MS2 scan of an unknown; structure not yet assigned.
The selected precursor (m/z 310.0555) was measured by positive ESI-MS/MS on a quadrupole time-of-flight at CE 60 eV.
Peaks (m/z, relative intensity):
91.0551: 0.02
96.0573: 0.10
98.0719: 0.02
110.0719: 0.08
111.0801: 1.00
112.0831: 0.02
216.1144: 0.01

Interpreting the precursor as [M+H]+ gives M = 310.0555 - 1.0073, i.e. 309.0482 Da.
The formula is C13H16BrN3O (+1.8 ppm, RDBE 7).
Interpretation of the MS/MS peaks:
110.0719 C5H8N3+, loss of C8H9BrO
96.0573 C4H6N3+, loss of C9H11BrO
These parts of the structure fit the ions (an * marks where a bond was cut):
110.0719 *Cc1nnc(C)n1C
96.0573 *c1nnc(C)n1C
Answer: C13H16BrN3O, Cc1cc(OCc2nnc(C)n2C)cc(C)c1Br
